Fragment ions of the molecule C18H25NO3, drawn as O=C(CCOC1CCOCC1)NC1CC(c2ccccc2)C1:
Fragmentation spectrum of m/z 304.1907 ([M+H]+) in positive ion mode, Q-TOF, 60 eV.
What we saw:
91.0547 | 100 (C7H7+); 116.0627 | 26 (C9H8+); 131.0864 | 20 (C10H11+); 129.0706 | 14 (C10H9+); 115.0549 | 13 (C9H7+); 128.0628 | 6 (C10H8+); 103.0549 | 5 (C8H7+)
Ion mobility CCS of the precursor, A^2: 184.7
